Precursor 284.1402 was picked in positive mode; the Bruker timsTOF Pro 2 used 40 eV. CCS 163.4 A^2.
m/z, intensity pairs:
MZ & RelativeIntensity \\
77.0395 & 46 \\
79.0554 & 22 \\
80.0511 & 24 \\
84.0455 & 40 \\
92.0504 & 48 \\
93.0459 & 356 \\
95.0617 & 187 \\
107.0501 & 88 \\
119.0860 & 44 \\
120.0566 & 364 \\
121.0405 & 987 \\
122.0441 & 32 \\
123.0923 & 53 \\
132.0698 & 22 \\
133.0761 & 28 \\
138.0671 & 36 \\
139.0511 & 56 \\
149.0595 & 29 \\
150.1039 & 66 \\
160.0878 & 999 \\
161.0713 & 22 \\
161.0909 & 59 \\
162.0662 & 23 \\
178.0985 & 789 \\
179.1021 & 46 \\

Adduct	[M+H]+
Neutral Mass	283.1321
Precursor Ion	C16H18N3O2+
Fragments	178.0985 C9H12N3O+, 160.0878 C9H10N3+, 121.0405 C6H5N2O+
Diagnostic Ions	77.0395 = phenyl
Formula	C16H17N3O2
Smiles	Cc1ccc(C(=O)N2Cc3ccccc3OC(C)C2)nn1
Name	2-methyl-4-(6-methylpyridazine-3-carbonyl)-2,3,4,5-tetrahydro-1,4-benzoxazepine
